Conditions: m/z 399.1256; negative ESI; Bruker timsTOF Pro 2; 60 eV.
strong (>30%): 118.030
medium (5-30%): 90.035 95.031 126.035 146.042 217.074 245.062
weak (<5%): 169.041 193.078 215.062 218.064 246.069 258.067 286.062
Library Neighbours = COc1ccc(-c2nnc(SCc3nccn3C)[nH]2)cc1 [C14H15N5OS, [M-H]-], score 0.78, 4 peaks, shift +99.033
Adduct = [M-H]-
Formula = C23H17FN4O2
Smiles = O=C1c2[nH]nc(-c3ccccc3O)c2C(c2ccccc2F)N1Cc1ccncc1
